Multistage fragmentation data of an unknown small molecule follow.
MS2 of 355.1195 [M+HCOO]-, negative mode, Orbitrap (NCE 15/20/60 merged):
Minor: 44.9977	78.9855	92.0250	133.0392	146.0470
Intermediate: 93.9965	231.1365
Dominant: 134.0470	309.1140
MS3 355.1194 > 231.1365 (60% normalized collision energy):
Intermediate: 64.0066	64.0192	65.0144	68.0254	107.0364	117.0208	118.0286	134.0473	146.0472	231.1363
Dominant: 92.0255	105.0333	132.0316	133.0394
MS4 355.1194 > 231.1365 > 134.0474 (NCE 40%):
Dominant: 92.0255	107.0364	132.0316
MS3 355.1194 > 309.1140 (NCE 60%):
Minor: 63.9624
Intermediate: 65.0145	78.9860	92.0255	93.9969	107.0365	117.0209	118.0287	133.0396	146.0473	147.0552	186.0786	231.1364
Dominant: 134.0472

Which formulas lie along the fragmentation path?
C13H19N6O4S- -(C2H4O4S)-> C11H15N6- -(C6H11N)-> C5H4N5-
C13H19N6O4S- -(CH2O2)-> C12H17N6O2S-
Q: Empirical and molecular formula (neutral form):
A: C12H18N6O2S
Q: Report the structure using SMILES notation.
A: CS(=O)(=O)N1CCC(CNc2ncnc3[nH]ncc23)CC1
